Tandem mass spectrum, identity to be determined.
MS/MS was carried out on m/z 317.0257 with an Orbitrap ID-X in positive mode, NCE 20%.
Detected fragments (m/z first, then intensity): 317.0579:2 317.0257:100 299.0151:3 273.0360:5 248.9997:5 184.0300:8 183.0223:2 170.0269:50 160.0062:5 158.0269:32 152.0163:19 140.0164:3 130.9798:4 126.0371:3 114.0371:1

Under [M+H]+, neutral M equals 317.0257 - 1.0073 = 316.0184 Da.
We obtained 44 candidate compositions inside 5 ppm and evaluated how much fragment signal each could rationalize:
C13H9N4O2PS +0.1 ppm, 97%
C11H12N2O5S2 -1.1 ppm, 100%
C9H6F2N6O3S -1.9 ppm, 100%
C8H10F2N2O7S +2.4 ppm, 91%
C10H10FN4O3PS -3.5 ppm, 94%
Tied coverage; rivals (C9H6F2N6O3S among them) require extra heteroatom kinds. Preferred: C11H12N2O5S2, -1.1 ppm, RDBE 7.
Fragment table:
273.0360 C10H13N2O3S2+, loss of carbon dioxide (CO2)
248.9997 C7H9N2O4S2+, loss of C4H4O
184.0300 C7H8N2O2S+, loss of C4H5O3S
170.0269 C7H8NO2S+, loss of C4H5NO3S
160.0062 C5H6NO3S+, loss of C6H7NO2S
158.0269 C6H8NO2S+, loss of C5H5NO3S
152.0163 C7H6NOS+, loss of C4H7NO4S
With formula C11H12N2O5S2, the structure that explains the spectrum is Cc1nc(CCNS(=O)(=O)c2ccoc2)sc1C(=O)O.
